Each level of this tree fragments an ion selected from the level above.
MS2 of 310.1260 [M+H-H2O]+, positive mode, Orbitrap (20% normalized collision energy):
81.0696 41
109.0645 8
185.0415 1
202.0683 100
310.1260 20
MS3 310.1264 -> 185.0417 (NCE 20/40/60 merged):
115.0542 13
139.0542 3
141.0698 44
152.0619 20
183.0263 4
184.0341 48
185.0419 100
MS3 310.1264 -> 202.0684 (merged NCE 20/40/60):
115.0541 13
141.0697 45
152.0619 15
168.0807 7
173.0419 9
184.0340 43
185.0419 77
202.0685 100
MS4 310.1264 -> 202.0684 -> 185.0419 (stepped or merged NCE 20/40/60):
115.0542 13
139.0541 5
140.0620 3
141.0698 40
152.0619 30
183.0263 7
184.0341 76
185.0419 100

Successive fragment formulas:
C19H20NOS+ -(C7H11NO)-> C12H9S+
C19H20NOS+ -(C7H8O)-> C12H12NS+ -(H3N)-> C12H9S+
{"formula": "C19H21NO2S", "smiles": "O=C(NCC(O)c1ccc(-c2cccs2)cc1)C1CC=CCC1"}
